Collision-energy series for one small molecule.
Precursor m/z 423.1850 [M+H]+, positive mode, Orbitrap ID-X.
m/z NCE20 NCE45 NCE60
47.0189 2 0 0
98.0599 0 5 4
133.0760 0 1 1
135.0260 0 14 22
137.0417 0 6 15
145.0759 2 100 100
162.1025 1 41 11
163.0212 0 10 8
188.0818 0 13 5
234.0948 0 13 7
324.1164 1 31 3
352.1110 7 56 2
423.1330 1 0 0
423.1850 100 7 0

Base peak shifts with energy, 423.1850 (C23H27N4O2S+) first, then 145.0759 (C9H9N2+) at the top of the ramp.
FRAGMENTS	352.1110 C19H18N3O2S+; 324.1164 C18H18N3OS+; 234.0948 C13H16NOS+; 188.0818 C10H10N3O+; 162.1025 C9H12N3+; 145.0759 C9H9N2+; 137.0417 C8H9S+; 135.0260 C8H7S+
FORMULA	C23H26N4O2S
SMILES	Cn1c(CNC(=O)C2CCc3sc(C(=O)N4CCCC4)cc3C2)nc2ccccc21
